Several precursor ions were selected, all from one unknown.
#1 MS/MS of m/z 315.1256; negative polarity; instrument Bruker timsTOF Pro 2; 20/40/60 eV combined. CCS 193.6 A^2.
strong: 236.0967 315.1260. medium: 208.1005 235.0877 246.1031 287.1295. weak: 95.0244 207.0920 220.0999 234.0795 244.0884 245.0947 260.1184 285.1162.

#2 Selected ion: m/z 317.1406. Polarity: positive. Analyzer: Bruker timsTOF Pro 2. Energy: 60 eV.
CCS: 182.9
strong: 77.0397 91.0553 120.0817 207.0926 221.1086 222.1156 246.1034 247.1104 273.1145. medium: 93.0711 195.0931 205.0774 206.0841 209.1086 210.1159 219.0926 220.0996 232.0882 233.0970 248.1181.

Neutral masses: 316.1329 from 315.1256 as [M-H]-; 316.1333 from 317.1406 as [M+H]+.
Q: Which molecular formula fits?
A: C19H16N4O
Q: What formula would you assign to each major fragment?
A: from the [M-H]- precursor, 287.1295 C18H15N4-; 236.0967 C15H12N2O-; 235.0877 C15H11N2O-; 208.1005 C14H12N2-; 207.0920 C14H11N2-
Q: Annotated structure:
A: Cc1ccc(C)c2[nH]c(-c3ccc(Oc4cnccn4)cc3)nc12
Q: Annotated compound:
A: 4,7-dimethyl-2-[4-(pyrazin-2-yloxy)phenyl]-1H-1,3-benzodiazole
